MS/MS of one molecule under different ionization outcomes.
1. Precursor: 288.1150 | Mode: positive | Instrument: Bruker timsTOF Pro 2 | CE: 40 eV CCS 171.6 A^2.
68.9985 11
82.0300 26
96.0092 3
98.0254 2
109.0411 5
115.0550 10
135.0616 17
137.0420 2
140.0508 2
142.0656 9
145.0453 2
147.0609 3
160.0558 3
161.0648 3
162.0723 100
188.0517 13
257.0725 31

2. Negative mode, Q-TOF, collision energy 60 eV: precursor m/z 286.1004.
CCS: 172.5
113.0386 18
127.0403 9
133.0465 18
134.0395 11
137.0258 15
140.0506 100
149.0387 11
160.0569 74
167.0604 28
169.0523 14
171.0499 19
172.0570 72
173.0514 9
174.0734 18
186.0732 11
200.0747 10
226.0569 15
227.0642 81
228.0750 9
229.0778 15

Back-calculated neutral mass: 287.1077 from 288.1150 as [M+H]+, 287.1077 from 286.1004 as [M-H]-.
So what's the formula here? C15H14FN3O2. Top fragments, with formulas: from the [M+H]+ precursor, 257.0725 C14H10FN2O2+; 135.0616 C9H8F+. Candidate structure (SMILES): CNC(=O)c1cnc(C=Cc2ccc(C)c(F)c2)[nH]c1=O.
